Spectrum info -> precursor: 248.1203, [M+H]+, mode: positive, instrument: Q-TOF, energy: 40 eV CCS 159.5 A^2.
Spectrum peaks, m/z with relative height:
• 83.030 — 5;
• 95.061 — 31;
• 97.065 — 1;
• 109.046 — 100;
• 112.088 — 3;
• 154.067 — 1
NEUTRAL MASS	247.1121
FORMULA	C13H14FN3O
GROUPS	amide; benzene ring; pyrazole; aryl fluoride
SMILES	Cc1[nH]nc(C)c1NC(=O)Cc1ccccc1F
